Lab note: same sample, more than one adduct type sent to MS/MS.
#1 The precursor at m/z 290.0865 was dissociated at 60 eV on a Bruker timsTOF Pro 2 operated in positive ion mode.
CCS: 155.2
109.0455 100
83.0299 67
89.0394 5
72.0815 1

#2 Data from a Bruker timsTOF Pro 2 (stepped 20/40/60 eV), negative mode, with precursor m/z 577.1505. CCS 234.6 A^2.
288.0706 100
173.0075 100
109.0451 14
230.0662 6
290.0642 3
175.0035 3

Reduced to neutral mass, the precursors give 289.0792 from 290.0865 as [M+H]+; 289.0789 from 577.1505 as [2M-H]-.
Formula: C12H16FNO4S
Fragments: from the [2M-H]- precursor, 288.0706 C12H15FNO4S-; 230.0662 C10H13FNO2S-; 173.0075 C7H6FO2S-; 109.0451 C7H6F-
Smiles: CCCN(CC(=O)O)S(=O)(=O)c1ccc(F)cc1C
